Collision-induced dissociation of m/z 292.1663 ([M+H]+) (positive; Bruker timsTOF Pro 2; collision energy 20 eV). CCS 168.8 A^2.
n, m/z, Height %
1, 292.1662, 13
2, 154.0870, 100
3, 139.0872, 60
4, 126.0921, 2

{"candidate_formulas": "C12H22FN3O4 (-1.4 ppm), C15H21N3O3 (+2.5 ppm), C10H19F2N7O (-9.9 ppm); 15 CHNOPSFCl formulas within 10 ppm", "formula": "C15H21N3O3", "fragments": "154.0870 C8H12NO2+, 139.0872 C7H11N2O+", "smiles": "COc1ccc(NC(=O)CC2CCCCNC2=O)c(C)n1"}
